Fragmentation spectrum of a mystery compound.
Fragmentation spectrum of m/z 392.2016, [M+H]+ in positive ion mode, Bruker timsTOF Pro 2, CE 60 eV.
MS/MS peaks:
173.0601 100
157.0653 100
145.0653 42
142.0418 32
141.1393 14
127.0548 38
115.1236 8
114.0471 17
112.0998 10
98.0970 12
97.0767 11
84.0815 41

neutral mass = 391.1930
precursor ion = C20H30N3O3S+
fragments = 157.0653 C11H9O+, 145.0653 C10H9O+, 84.0815 C5H10N+
formula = C20H29N3O3S
rdbe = 8
groups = methoxy; tertiary amine; sulfonamide; benzene ring; piperazine
smiles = CCN1CCN(C(C)CNS(=O)(=O)c2ccc(OC)c3ccccc23)CC1
name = N-[2-(4-ethylpiperazin-1-yl)propyl]-4-methoxynaphthalene-1-sulfonamide
